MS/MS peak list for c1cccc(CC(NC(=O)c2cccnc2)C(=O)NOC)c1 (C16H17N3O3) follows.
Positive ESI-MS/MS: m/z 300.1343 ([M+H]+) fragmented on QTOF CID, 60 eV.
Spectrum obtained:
78.0343 100.0 <C5H4N+>; 79.0420 89.2 <C5H5N+>; 80.0498 27.4 <C5H6N+>
91.0545 9.9 <C7H7+>; 103.0545 16.6 <C8H7+>; 105.0452 58.3 <C6H5N2+>
106.0298 20.4 <C6H4NO+>; 106.0528 13.4 <C6H6N2+>; 120.0810 21.3 <C8H10N+>
134.0476 18.2 <C7H6N2O+>; 152.0623 15.3; 196.0774 12.7
CCS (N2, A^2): 174.0
